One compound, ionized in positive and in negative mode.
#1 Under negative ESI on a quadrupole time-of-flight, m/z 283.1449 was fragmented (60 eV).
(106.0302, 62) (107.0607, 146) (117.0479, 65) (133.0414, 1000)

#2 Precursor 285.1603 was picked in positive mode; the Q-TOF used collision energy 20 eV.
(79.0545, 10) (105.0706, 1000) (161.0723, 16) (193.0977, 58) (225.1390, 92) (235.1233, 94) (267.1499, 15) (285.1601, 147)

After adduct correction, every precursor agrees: 284.1522 from 283.1449 as [M-H]-, 284.1530 from 285.1603 as [M+H]+.
1. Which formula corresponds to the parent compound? C17H20N2O2
2. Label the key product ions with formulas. from the [M+H]+ precursor, 235.1233 C16H15N2+; 225.1390 C15H17N2+; 193.0977 C10H13N2O2+; 105.0706 C8H9+
3. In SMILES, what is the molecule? COCC(=O)Nc1ccccc1NCc1ccccc1C
4. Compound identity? 2-methoxy-N-(2-{[(2-methylphenyl)methyl]amino}phenyl)acetamide
